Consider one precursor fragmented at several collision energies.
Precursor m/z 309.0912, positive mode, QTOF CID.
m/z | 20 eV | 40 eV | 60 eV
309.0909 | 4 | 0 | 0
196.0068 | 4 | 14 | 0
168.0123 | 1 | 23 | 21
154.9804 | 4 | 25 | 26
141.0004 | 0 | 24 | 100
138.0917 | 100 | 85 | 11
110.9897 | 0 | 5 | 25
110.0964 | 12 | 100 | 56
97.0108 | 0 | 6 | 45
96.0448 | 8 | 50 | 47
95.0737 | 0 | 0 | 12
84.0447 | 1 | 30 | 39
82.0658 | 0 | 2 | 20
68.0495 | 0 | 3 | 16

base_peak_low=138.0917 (C8H12NO+); base_peak_high=141.0004 (C6H5O2S+)
- Determine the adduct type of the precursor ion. [M+H]+
- Fragmentation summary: 196.0068 C8H6NO3S+; 168.0123 C7H6NO2S+; 154.9804 C6H3O3S+; 141.0004 C6H5O2S+; 138.0917 C8H12NO+; 110.9897 C5H3OS+; 110.0964 C7H12N+; 97.0108 C5H5S+
- Determine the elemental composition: C14H16N2O4S
- 2D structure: CC1CC1N1CC(NC(=O)c2ccc(C(=O)O)s2)CC1=O
